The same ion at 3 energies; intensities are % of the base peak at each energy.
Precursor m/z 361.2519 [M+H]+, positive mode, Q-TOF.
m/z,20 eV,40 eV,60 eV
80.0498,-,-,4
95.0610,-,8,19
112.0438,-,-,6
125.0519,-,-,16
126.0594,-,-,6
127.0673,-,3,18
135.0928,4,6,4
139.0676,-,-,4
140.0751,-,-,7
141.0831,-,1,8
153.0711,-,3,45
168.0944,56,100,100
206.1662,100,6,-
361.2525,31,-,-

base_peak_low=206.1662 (C12H20N3+); base_peak_high=168.0944 (C8H11FN3+)
Q: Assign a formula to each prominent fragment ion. 206.1662 C12H20N3+, 168.0944 C8H11FN3+, 127.0673 C6H8FN2+, 125.0519 C6H6FN2+, 95.0610 C5H7N2+. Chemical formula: C19H29FN6. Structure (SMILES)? CCc1ncnc(N(C)CC2CCCN(CC)C2c2cnn(C)c2)c1F.
